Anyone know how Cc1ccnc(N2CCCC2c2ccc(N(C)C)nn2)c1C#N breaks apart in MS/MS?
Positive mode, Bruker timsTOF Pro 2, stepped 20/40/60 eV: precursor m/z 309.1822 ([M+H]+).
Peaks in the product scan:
#Mass	I [%]
131.0607	7
132.0684	9
133.0756	13
160.0872	6
161.0949	16
176.1187	100
309.1827	26
CCS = 175.2
